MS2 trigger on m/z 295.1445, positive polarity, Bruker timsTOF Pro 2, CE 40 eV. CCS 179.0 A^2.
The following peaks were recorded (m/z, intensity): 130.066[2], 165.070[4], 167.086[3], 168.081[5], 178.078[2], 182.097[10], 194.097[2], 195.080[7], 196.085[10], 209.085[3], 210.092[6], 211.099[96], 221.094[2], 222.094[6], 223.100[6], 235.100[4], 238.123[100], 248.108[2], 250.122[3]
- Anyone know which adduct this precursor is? [M+H]+
- Assign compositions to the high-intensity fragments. 238.123 C16H16NO+, 223.100 C15H13NO+, 222.094 C15H12NO+, 211.099 C14H13NO+, 210.092 C14H12NO+, 195.080 C14H11O+, 182.097 C13H12N+, 168.081 C12H10N+
- The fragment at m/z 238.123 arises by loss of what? C2H3NO
- Formula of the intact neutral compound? C18H18N2O2
- What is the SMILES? c1(-c2ccc3c(c2)CCO3)cccc(NC2CCNC2=O)c1
